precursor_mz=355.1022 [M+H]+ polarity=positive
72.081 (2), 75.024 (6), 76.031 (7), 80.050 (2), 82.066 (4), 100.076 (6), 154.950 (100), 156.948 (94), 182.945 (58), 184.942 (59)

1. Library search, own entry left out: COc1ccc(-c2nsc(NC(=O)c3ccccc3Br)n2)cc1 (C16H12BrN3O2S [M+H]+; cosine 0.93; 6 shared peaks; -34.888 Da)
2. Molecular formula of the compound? C16H23BrN2O2
3. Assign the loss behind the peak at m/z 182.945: C9H20N2O
4. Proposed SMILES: CC(C)CN1CCOC(CNC(=O)c2ccc(Br)cc2)C1
5. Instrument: Bruker timsTOF Pro 2
6. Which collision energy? 60 eV
7. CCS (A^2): 184.2
